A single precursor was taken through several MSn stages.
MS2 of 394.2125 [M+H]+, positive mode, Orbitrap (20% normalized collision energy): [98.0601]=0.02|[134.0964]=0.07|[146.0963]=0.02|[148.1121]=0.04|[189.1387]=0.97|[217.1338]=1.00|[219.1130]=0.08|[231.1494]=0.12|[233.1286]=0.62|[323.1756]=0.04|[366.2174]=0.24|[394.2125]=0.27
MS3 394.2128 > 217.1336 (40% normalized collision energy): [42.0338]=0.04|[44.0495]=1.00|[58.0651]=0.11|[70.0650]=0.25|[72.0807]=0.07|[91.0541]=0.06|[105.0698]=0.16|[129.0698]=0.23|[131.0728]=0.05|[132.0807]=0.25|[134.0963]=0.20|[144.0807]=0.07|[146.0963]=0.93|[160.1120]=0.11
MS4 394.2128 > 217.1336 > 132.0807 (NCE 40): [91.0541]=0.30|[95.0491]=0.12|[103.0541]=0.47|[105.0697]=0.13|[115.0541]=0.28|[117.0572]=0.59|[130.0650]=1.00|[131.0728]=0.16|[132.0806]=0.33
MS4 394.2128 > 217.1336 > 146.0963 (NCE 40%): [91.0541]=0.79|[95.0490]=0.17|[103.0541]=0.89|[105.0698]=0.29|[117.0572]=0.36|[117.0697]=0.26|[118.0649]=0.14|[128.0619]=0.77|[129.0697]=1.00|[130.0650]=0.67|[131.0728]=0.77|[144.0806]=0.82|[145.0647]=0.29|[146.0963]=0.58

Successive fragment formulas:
C23H28N3O3+ -(C10H11NO2)-> C13H17N2O+ -(C4H7NO)-> C9H10N+
C23H28N3O3+ -(C10H11NO2)-> C13H17N2O+ -(C3H5NO)-> C10H12N+
Assigned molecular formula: C23H27N3O3. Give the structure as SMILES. O=C1NCCCN(CCC(=O)N2CCOc3ccccc32)C1Cc1ccccc1.
